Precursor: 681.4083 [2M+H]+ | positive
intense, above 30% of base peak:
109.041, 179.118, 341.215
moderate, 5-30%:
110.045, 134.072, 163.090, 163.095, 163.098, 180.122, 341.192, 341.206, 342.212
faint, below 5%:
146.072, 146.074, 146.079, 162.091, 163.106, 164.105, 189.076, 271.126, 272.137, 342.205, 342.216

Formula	C18H24N6O
Fragments	341.206 C18H25N6O+, 179.118 C10H15N2O+, 163.098 C8H11N4+, 162.091 C10H12NO+, 146.072 C8H8N3+, 134.072 C7H8N3+, 109.041 C5H5N2O+
Smiles	CCC(CC)n1ncc(C(=O)NCc2nnc3ccc(C)cn23)c1C
Instrument	Bruker timsTOF Pro 2
Collision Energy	60 eV
Ccs	268.4
